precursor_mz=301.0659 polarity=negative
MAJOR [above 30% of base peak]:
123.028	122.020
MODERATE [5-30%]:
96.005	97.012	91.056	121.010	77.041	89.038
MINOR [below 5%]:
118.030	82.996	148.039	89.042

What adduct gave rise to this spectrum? [M-H]-. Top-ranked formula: C15H14N2O3S. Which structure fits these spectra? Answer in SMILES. Cc1ccc(NC(=O)c2sccc2C2CC2)cc1[N+](=O)[O-]. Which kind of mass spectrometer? Bruker timsTOF Pro 2. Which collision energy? 60 eV. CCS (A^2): 172.9.
